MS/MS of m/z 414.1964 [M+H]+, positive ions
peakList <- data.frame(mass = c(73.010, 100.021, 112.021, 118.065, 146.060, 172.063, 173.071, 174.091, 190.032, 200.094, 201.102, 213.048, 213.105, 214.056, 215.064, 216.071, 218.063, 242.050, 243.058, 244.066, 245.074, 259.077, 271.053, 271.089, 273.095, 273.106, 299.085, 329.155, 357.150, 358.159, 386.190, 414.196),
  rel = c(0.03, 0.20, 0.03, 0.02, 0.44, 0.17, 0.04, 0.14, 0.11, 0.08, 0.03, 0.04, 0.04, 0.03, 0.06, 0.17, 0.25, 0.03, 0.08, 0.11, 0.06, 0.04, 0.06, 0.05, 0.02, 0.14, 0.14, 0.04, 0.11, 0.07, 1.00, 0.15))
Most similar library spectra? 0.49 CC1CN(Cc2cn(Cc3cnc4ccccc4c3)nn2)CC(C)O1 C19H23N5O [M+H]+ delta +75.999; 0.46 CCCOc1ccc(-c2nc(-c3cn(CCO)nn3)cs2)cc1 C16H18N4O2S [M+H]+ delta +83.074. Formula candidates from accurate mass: C21H27N5O2S (+1.4 ppm), C19H34Cl2FNO3 (-2.1 ppm), C19H32N3O3PS (-2.6 ppm), C10H27ClF3N9O3 (+3.3 ppm), C20H29ClF5N (-4.2 ppm); 45 CHNOPSFCl formulas within 5 ppm. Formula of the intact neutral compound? C21H27N5O2S. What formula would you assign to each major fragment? 213.105 C10H17N2OS+, 173.071 C10H9N2O+, 100.021 C4H6NS+. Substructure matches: amide, benzene ring, thiazole. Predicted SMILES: CCOc1ccc(-n2nnc(-c3nc(C)c(C(=O)NCCC(C)C)s3)c2C)cc1. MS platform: Orbitrap ID-X. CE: merged NCE 20/30/60.
